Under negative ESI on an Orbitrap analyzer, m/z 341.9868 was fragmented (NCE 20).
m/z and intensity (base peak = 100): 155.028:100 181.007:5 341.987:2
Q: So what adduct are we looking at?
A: [M-H]-
Q: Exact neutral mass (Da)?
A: 342.9949
Q: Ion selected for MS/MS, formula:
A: C13H10Cl2N3O2S-
Q: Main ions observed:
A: 181.007 C7H5N2O2S-, 155.028 C6H7N2OS-
Q: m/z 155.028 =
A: C6H7N2OS-
Q: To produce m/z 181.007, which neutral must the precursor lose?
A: C6H5Cl2N
Q: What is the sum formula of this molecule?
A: C13H11Cl2N3O2S
Q: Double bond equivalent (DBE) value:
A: 9
Q: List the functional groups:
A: amide, urea, benzene ring, thiophene, aryl chloride
Q: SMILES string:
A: Clc1ccc(NC(=O)NNC(=O)c2sccc2C)cc1Cl
